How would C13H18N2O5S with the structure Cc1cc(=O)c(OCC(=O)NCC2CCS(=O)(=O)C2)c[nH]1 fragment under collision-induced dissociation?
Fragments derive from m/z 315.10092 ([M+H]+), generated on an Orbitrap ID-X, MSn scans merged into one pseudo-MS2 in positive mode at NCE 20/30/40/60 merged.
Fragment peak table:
51.02287:8[C4H3+] 67.04151:4[C4H5N+] 78.03366:27[C5H4N+] 96.04419:16[C5H6NO+] 116.04926:3 131.06024:4 132.06794:8 133.07581:100 184.05372:5 221.04752:12 284.05841:4[C12H14NO5S+] 315.09847:13
